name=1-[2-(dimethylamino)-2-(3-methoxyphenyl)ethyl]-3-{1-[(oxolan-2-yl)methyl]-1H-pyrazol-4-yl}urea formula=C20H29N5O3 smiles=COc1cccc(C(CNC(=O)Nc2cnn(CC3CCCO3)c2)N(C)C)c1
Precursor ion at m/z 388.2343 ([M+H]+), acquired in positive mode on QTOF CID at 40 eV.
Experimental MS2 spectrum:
85.0646 5
118.0655 11
121.0652 7
123.0809 6
135.0682 3
150.0919 100
168.1139 3
194.0931 39
Collision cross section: 201.9
